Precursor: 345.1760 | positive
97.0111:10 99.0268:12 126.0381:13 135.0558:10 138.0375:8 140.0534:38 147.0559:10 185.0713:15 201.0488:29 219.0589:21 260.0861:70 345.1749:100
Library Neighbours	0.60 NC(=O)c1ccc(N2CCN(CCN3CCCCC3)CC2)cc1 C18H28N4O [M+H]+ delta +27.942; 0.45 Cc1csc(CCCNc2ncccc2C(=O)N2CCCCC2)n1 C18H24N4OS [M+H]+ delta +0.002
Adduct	[M+H]+
Formula	C18H24N4OS
Smiles	O=C(c1cccnc1NCCc1sc(C)nc1C)N1CCCCC1
Instrument	Bruker timsTOF Pro 2
Collision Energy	stepped 20/40/60 eV
